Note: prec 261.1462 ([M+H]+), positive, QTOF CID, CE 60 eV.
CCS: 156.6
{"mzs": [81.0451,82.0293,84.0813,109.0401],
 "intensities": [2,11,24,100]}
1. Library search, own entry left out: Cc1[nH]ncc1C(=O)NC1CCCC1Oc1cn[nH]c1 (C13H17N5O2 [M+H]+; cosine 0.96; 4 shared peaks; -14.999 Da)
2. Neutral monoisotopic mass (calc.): 260.1386
3. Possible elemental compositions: C12H16N6O (+1.4 ppm), C11H21ClN4O (-5.6 ppm), C7H16F4N6 (+6.4 ppm), C6H18F2N6O3 (-7.4 ppm); 14 CHNOPSFCl formulas within 10 ppm
4. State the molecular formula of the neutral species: C12H16N6O
5. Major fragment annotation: 109.0401 C5H5N2O+; 84.0813 C5H10N+; 82.0293 C4H4NO+
6. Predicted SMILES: Cc1[nH]ncc1C(=O)N1CCCC(n2ccnn2)C1
7. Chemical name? 1-(5-methyl-1H-pyrazole-4-carbonyl)-3-(1H-1,2,3-triazol-1-yl)piperidine
